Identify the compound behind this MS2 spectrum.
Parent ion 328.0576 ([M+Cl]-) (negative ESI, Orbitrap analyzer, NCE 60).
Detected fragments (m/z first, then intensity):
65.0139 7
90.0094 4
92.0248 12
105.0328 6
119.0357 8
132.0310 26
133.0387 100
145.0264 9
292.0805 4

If [M+Cl]- is correct, the neutral compound is 328.0576 - 34.9694 = 293.0882 Da.
Formula: C13H10F3N5, -2.2 ppm, RDBE 10 (one of 18 candidates at 5 ppm).
Taking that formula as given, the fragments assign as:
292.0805 C13H9F3N5-, loss of hydrogen chloride (ClH)
145.0264 C7H4F3-, loss of C6H6ClN5
133.0387 C5H3N5-, loss of C8H7ClF3
132.0310 C5H2N5-, loss of C8H8ClF3
119.0357 C5H3N4-, loss of C8H7ClF3N
Bond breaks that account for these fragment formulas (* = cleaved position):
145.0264 *c1cccc(C(F)(F)F)c1
133.0387 *Nc1ncnc2[nH]ncc12
132.0310 *Nc1ncnc2[nH]ncc12
119.0357 *c1ncnc2[nH]ncc12
Confirmed: FC(F)(F)c1cccc(CNc2ncnc3[nH]ncc23)c1 (C13H10F3N5).
